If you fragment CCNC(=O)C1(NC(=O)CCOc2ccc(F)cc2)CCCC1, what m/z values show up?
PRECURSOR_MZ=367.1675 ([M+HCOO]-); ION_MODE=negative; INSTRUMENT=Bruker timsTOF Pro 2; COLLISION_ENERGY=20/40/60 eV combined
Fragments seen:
91.0187 3 C6H3O-
111.0251 100 C6H4FO-
209.1291 73 C11H17N2O2-
321.1615 11 C17H22FN2O3-
Collision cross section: 185.5
